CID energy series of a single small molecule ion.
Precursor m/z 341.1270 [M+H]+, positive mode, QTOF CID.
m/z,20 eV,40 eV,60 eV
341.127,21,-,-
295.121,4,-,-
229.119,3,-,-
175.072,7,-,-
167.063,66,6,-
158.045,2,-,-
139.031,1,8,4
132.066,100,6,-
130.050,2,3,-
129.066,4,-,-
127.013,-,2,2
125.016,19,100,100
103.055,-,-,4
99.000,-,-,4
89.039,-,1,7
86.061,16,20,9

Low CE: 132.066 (C5H10NO3+) most intense. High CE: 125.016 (C7H6Cl+) most intense.
Question: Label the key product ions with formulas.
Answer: 167.063 C10H12Cl+; 132.066 C5H10NO3+; 125.016 C7H6Cl+; 86.061 C4H8NO+
Question: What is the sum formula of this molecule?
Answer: C16H21ClN2O4
Question: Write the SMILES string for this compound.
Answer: CC(C)C(NC(=O)N1CCOC(C(=O)O)C1)c1ccc(Cl)cc1
Question: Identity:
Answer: 4-{[1-(4-chlorophenyl)-2-methylpropyl]carbamoyl}morpholine-2-carboxylic acid
